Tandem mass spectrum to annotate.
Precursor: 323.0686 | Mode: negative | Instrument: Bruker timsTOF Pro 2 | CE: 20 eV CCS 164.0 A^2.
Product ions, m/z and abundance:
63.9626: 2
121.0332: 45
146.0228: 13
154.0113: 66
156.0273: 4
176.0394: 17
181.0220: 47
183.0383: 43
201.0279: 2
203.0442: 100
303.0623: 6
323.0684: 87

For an [M-H]- ion, the uncharged species has mass 323.0686 + 1.0073 = 324.0759 Da.
formula_candidates=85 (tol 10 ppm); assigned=C12H15F3N2O3S; error=+1.0 ppm; rdbe=5
Sub-formulas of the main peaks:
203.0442 C8H6F3N2O-, loss of C4H8O2S
181.0220 C8H3F2N2O-, loss of C4H11FO2S
176.0394 C6H10NO3S-, loss of C6H4F3N
154.0113 C7H2F2NO-, loss of C5H12FNO2S
121.0332 C4H9O2S-, loss of C8H5F3N2O
Pretty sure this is 2-(butane-1-sulfonamido)-N-(2,3,4-trifluorophenyl)acetamide, C12H15F3N2O3S, SMILES CCCCS(=O)(=O)NCC(=O)Nc1ccc(F)c(F)c1F.
